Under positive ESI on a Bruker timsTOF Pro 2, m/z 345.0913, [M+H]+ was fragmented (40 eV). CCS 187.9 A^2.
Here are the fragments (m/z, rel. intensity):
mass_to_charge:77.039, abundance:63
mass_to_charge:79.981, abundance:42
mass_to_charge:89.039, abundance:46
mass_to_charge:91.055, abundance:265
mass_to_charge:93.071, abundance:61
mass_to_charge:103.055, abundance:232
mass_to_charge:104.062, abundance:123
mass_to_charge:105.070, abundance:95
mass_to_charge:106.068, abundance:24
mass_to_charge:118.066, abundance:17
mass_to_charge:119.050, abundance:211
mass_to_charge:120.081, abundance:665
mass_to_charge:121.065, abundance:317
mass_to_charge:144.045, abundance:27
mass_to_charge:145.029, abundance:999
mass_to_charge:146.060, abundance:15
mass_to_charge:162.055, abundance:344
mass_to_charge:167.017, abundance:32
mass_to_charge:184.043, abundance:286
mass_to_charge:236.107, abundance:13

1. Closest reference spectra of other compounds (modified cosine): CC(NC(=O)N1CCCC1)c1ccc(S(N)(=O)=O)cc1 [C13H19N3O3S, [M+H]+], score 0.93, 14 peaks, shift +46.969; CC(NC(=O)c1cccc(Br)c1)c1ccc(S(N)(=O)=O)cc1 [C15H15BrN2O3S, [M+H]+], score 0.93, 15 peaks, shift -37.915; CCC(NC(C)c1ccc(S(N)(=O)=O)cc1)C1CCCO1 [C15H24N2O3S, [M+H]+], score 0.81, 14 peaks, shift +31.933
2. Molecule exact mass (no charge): 344.0831
3. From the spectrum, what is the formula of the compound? C17H16N2O4S
4. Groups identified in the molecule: amide, sulfonamide, benzene ring, furan
5. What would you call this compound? N-[1-(4-sulfamoylphenyl)ethyl]-1-benzofuran-2-carboxamide
6. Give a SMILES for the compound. CC(NC(=O)c1cc2ccccc2o1)c1ccc(S(N)(=O)=O)cc1
